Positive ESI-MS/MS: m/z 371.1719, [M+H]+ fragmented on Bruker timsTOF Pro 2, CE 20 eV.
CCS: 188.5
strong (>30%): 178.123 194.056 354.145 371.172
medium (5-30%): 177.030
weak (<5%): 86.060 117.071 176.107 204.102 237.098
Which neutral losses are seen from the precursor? H3N (ammonia) to 354.145
Suggest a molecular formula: C19H22N4O4
Connectivity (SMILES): COc1ncc(NC(=O)N2CCOCC2Cc2ccccc2)cc1C(N)=O
Proper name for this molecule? 3-benzyl-N-(5-carbamoyl-6-methoxypyridin-3-yl)morpholine-4-carboxamide
